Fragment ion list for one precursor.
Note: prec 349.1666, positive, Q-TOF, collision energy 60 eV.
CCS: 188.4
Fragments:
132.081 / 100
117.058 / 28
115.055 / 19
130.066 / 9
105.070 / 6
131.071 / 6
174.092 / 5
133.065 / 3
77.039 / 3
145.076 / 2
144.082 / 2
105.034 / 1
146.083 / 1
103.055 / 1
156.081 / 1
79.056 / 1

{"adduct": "[M+H]+", "neutral_mass": "348.1586", "formula": "C20H20N4O2", "rdbe": "13", "groups": "amide; tertiary amine; benzene ring", "smiles": "c1ccccc1-c1nc(CN2CCc3c(cccc3NC(C)=O)C2)no1"}
